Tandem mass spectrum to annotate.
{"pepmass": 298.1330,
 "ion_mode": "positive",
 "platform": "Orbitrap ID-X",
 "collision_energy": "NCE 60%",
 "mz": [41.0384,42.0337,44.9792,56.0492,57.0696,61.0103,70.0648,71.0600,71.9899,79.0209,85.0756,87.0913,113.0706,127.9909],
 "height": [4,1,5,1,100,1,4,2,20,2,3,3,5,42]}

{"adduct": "[M+H]+", "formula": "C12H19N5O2S", "smiles": "CC(C)(C)C(=O)N1CCN(C(=O)Nc2cnns2)CC1"}
